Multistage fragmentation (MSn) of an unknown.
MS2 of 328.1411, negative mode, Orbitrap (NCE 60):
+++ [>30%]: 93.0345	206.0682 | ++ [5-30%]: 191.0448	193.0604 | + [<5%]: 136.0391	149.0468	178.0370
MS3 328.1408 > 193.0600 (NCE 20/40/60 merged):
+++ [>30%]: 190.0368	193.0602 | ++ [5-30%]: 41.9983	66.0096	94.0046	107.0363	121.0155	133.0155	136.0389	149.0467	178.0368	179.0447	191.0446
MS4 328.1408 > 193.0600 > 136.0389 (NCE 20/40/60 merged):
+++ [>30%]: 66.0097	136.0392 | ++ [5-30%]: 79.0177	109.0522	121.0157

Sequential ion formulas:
C16H18N5O3- -(C9H11O)-> C7H7N5O2- -(C2H3NO)-> C5H4N4O-
adduct: [M-H]-
formula: C16H19N5O3
smiles: Cn1c(=O)c2c(nc(N)n2CCCOc2ccccc2)n(C)c1=O
